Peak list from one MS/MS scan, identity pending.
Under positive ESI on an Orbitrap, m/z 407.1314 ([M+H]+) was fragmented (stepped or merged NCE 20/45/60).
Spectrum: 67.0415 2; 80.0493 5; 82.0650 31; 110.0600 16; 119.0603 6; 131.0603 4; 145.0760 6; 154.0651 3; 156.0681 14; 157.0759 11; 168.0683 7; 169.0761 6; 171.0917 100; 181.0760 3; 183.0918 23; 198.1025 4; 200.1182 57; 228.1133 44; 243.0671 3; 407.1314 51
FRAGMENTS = 228.1133 C13H14N3O+, 200.1182 C12H14N3+, 183.0918 C12H11N2+, 171.0917 C11H11N2+, 82.0650 C5H8N+
FORMULA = C22H16F2N4O2
GROUPS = amide, benzene ring, pyridine, aryl fluoride, alkyne
SMILES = O=C(Nc1c(F)cc(C#C)cc1F)C(=O)N1CC=C(c2c[nH]c3ncccc23)CC1
